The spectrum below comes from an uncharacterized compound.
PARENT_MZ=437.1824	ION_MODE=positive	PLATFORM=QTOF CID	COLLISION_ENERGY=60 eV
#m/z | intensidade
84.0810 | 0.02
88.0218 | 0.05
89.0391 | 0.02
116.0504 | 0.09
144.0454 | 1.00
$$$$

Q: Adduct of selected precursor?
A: [M+H]+
Q: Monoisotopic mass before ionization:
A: 436.1745
Q: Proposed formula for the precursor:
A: C21H27F2N4O2S+
Q: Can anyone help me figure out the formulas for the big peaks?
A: 88.0218 C3H6NS+
Q: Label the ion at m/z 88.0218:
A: C3H6NS+
Q: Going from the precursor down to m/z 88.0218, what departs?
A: C18H21F2N3O2
Q: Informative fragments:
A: 84.0810 = tetrahydropyridinium (piperidine type)
Q: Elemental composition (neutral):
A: C21H26F2N4O2S
Q: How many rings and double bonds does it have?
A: 10
Q: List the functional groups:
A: amide, tertiary amine, thioether, benzene ring, indole, piperidine
Q: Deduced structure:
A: CN(CC(F)F)C1CCN(C(=O)C2CSCN2C(=O)c2c[nH]c3ccccc23)CC1
Q: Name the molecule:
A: N-(2,2-difluoroethyl)-1-[3-(1H-indole-3-carbonyl)-1,3-thiazolidine-4-carbonyl]-N-methylpiperidin-4-amine
